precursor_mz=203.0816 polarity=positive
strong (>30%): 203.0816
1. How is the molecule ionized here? [M+H]+
2. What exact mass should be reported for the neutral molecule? 202.0742
3. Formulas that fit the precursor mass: C11H10N2O2 (+0.5 ppm), C6H13F3N2S (-4.1 ppm), C6H11ClN6 (+4.7 ppm); 4 CHNOPSFCl formulas within 5 ppm
4. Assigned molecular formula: C11H10N2O2
5. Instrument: Orbitrap ID-X
6. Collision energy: 20% (normalized)
